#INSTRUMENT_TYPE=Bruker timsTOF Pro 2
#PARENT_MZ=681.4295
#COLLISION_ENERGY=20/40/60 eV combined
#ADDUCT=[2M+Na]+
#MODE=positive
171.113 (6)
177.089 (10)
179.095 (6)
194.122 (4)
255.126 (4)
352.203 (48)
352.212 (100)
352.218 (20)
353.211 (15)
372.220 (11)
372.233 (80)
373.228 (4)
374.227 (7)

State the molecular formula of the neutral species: C18H27N5O. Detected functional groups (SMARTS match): urea, piperidine. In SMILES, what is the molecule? O=C(NCC1CC=CCC1)N1CCCC(c2n[nH]c(C3CC3)n2)C1.
